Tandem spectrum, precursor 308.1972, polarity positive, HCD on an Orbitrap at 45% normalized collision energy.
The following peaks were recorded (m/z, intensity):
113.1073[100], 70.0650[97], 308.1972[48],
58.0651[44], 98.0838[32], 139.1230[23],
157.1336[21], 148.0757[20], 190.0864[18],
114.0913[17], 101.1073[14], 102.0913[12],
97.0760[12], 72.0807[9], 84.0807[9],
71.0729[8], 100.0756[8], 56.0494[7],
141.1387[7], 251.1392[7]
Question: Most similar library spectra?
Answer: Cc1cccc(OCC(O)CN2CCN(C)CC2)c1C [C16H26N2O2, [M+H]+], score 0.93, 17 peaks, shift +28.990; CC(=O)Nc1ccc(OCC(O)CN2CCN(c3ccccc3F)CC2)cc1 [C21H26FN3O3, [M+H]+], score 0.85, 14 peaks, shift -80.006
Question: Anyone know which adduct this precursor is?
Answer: [M+H]+
Question: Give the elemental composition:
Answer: C16H25N3O3
Question: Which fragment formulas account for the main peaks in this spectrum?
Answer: 113.1073 C6H13N2+; 70.0650 C4H8N+; 58.0651 C3H8N+
Question: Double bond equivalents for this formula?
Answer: 6
Question: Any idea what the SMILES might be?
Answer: CC(=O)Nc1ccc(OCC(O)CN2CCN(C)CC2)cc1
